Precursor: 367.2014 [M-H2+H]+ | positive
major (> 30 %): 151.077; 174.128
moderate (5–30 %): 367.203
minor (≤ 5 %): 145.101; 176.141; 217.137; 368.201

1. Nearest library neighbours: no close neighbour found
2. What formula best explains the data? C22H28N2O3
3. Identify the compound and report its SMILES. COc1ccc(CNC(=O)C(C)N2CCc3cc(C)ccc3C2)cc1OC
4. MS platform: Bruker timsTOF Pro 2
5. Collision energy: 20 eV
6. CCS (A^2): 192.5
